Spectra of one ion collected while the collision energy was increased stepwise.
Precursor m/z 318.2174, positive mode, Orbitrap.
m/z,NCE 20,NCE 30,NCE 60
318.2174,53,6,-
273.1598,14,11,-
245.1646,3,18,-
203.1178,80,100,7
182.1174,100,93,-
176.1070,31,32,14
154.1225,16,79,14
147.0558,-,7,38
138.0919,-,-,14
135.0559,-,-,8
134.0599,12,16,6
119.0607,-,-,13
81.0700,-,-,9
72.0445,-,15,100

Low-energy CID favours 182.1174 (C10H16NO2+), whereas high-energy CID favours 72.0445 (C3H6NO+).
1. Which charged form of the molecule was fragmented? [M+H]+
2. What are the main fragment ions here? 273.1598 C16H21N2O2+; 245.1646 C15H21N2O+; 203.1178 C12H15N2O+; 182.1174 C10H16NO2+; 176.1070 C11H14NO+; 154.1225 C9H16NO+; 147.0558 C8H7N2O+; 138.0919 C8H12NO+
3. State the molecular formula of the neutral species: C18H27N3O2
4. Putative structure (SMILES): CN(C)C(=O)C1CCC(C(=O)Nc2cncc(C(C)C)c2)CC1
